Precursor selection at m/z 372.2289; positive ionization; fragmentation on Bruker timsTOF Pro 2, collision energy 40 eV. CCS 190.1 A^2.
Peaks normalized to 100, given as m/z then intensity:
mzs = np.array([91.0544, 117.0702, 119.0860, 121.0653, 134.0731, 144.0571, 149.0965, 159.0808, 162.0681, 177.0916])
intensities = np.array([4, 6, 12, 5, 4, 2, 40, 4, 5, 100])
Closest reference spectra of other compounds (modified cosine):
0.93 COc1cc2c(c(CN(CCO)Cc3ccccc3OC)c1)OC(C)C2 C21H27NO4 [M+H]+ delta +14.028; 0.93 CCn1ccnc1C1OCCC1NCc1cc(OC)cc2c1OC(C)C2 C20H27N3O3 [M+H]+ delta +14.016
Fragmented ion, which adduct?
[M+H]+
Give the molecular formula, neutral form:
C21H29N3O3
Note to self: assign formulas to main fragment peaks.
177.0916 C11H13O2+, 162.0681 C8H8N3O+, 149.0965 C10H13O+, 119.0860 C9H11+, 117.0702 C9H9+
What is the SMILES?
n1(CC)ccnc1C1OCCCC1NCc1cc(OC)cc2c1OC(C)C2
